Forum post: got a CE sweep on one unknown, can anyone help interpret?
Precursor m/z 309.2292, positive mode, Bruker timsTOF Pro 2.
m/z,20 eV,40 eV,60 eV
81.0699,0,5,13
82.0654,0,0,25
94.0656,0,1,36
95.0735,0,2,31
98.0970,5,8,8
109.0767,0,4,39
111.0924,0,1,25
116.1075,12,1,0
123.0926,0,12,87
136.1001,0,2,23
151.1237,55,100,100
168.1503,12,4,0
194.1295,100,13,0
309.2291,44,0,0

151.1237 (C9H15N2+) becomes the base peak at high energy, while 194.1295 (C10H16N3O+) holds that role at low energy.
Adduct: [M+H]+
MS2 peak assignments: 194.1295 C10H16N3O+, 168.1503 C9H18N3+, 151.1237 C9H15N2+, 136.1001 C8H12N2+, 123.0926 C7H11N2+, 116.1075 C6H14NO+, 111.0924 C6H11N2+, 109.0767 C6H9N2+
Neutral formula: C16H28N4O2
What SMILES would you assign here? Cc1nn(C)c(C)c1CC(C)NC(=O)NC1CCCCC1O
